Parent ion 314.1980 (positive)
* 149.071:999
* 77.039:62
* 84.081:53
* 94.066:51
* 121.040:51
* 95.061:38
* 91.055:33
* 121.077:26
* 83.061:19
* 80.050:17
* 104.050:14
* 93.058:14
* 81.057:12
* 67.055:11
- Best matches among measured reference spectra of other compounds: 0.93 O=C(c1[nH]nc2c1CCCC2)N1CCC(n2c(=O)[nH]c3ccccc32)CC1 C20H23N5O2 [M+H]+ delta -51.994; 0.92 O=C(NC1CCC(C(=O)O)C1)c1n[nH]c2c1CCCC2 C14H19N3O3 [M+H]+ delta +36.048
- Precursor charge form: [M+H]+
- Which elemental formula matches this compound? C17H23N5O
- What's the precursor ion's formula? C17H24N5O+
- Which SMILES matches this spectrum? Cn1nccc1C1CCCCN1C(=O)c1[nH]nc2c1CCCC2
- Instrument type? Bruker timsTOF Pro 2
- Energy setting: 60 eV
- CCS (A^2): 180.1
